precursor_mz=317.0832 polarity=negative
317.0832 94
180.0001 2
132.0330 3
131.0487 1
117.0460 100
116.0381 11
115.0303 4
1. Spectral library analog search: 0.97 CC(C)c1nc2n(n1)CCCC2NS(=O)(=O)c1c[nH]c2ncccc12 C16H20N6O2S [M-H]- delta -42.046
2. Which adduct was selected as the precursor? [M-H]-
3. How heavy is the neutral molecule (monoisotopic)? 318.0899
4. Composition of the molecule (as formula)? C13H14N6O2S
5. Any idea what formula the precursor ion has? C13H13N6O2S-
6. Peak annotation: 117.0460 C7H5N2-; 116.0381 C7H4N2-; 115.0303 C7H3N2-
7. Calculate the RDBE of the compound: 10
8. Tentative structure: O=S(=O)(NC1CCCn2ncnc21)c1c[nH]c2ncccc12
9. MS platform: Bruker timsTOF Pro 2
10. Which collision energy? 20/40/60 eV combined
11. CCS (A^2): 167.8
